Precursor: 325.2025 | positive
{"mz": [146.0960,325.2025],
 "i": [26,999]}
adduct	[M+H]+
formula	C19H24N4O
smiles	CC(C)C1CN(c2nc(-c3ccccn3)nc3c2CCC3)CCO1
name	2-(propan-2-yl)-4-[2-(pyridin-2-yl)-5H,6H,7H-cyclopenta[d]pyrimidin-4-yl]morpholine
instrument	Orbitrap ID-X
collision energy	NCE 20%
